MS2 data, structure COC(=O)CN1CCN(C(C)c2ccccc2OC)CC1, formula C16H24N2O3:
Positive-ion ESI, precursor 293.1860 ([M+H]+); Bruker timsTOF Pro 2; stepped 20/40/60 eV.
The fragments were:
idx;m/z (Th);I(rel);Ion
1;77.0394;9;C6H5+
2;79.0550;9;C6H7+
3;99.0927;4;C5H11N2+
4;103.0551;12;C8H7+
5;105.0707;29;C8H9+
6;120.0580;4;C8H8O+
7;135.0818;100;C9H11O+
8;159.1138;20;C7H15N2O2+
9;293.1874;4;C16H25N2O3+
CCS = 167.5
